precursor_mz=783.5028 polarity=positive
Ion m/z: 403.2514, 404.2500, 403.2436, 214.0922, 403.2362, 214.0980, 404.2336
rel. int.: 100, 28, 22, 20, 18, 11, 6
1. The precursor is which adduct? [2M+Na]+
2. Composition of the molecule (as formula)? C23H32N4O
3. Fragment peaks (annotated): 214.0980 C12H12N3O+
4. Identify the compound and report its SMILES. CCC(c1ccccc1)C1CCCN1C(=O)NCCc1cn2c(n1)CCCC2
5. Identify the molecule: N-(2-{5H,6H,7H,8H-imidazo[1,2-a]pyridin-2-yl}ethyl)-2-(1-phenylpropyl)pyrrolidine-1-carboxamide
6. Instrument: Bruker timsTOF Pro 2
7. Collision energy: 60 eV
